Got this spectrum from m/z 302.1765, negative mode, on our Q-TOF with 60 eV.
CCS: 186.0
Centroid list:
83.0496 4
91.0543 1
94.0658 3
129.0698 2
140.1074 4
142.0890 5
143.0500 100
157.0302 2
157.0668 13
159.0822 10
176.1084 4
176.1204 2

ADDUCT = [M-H]-
FORMULA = C18H25NO3
GROUPS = carboxylic acid, amide, benzene ring, piperidine
SMILES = Cc1ccccc1C(C)CC(=O)N1CCC(CC(=O)O)CC1
